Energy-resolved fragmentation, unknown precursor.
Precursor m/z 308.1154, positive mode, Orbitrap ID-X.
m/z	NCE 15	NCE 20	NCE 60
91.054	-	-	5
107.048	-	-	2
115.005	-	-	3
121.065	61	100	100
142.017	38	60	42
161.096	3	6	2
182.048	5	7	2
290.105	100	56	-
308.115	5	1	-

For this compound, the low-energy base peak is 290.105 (C15H17ClN3O+) and the high-energy base peak is 121.065 (C8H9O+).
Precursor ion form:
[M+H]+
What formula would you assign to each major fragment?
290.105 C15H17ClN3O+; 142.017 C5H5ClN3+; 121.065 C8H9O+
Deduce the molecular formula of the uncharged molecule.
C15H18ClN3O2
Which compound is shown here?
1-[(5-Chloropyrimidin-2-yl)amino]-3-(4-methoxyphenyl)-2-methylpropan-2-ol
Write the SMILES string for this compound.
COc1ccc(CC(C)(O)CNc2ncc(Cl)cn2)cc1
